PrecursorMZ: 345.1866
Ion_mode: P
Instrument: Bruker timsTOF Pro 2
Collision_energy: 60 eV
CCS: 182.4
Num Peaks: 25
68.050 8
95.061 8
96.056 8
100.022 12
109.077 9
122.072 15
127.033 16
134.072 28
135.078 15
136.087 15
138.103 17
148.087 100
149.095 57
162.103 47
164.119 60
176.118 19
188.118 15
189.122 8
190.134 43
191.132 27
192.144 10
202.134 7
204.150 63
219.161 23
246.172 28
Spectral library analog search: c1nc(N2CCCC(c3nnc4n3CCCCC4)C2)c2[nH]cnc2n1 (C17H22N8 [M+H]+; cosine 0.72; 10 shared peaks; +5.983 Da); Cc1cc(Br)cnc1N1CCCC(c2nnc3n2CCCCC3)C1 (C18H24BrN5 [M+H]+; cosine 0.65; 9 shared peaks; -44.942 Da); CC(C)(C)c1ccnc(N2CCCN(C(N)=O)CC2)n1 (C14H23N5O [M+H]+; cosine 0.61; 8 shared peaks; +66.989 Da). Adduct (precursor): [M+H]+. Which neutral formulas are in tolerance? C14H25FN6OS (-0.4 ppm), C16H28F4OS (-1.1 ppm), C16H29ClN4S (-2.4 ppm), C17H24N6S (+2.9 ppm), C13H24N6O5 (-4.3 ppm); 48 CHNOPSFCl formulas within 10 ppm. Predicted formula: C17H24N6S. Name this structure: 1-(3-cyclopropyl-1,2,4-thiadiazol-5-yl)-3-{5H,6H,7H,8H,9H-[1,2,4]triazolo[4,3-a]azepin-3-yl}piperidine. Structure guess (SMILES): C1CCc2nnc(C3CCCN(c4nc(C5CC5)ns4)C3)n2CC1.
